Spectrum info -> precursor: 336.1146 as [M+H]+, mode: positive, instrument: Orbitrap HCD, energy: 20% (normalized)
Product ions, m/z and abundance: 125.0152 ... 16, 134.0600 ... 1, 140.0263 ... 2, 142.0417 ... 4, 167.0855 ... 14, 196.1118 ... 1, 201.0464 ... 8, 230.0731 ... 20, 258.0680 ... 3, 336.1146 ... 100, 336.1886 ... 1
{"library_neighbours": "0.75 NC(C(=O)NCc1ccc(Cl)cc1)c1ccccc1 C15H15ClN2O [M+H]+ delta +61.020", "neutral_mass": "335.1077", "candidate_formulas": "C21H18ClNO (-1.1 ppm), C9H12F3N9O2 (+2.1 ppm), C16H15F2N3O3 (-2.5 ppm); 37 CHNOPSFCl formulas within 5 ppm", "formula": "C21H18ClNO", "fragments": "258.0680 C15H13ClNO+; 230.0731 C14H13ClN+; 167.0855 C13H11+; 142.0417 C7H9ClN+; 125.0152 C7H6Cl+", "smiles": "c1(C(C(=O)NCc2ccccc2Cl)c2ccccc2)ccccc1"}
